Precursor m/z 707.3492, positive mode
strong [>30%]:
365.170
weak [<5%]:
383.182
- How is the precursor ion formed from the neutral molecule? [2M+Na]+
- Which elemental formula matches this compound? C17H22N6O2
- Which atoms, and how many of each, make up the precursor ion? C34H44N12NaO4+
- Instrument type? Bruker timsTOF Pro 2
- Collision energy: stepped 20/40/60 eV
- CCS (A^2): 272.2
